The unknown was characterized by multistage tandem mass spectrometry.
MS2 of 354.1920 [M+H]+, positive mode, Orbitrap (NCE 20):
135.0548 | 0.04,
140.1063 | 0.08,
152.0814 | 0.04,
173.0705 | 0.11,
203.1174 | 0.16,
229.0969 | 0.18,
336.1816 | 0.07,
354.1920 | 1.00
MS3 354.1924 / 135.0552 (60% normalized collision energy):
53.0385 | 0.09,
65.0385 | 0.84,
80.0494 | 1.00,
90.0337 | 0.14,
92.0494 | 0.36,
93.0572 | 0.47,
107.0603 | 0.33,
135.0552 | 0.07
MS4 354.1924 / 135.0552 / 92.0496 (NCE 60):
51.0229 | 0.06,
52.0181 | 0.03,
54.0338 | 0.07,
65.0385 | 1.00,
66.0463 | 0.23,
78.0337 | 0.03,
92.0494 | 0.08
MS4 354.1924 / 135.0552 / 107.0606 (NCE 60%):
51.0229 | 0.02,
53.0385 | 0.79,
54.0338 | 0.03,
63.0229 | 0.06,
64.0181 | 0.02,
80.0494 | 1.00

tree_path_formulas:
C19H24N5O2+, minus C12H17N3O gives C7H7N2O+, minus CHNO gives C6H6N+
C19H24N5O2+, minus C12H17N3O gives C7H7N2O+, minus CO gives C6H7N2+
Q: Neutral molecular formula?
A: C19H23N5O2
Q: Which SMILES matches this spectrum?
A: CC(C)c1cc(NC(=O)c2ccc3c(c2)[nH]c(=O)n3C2CCCC2)n[nH]1
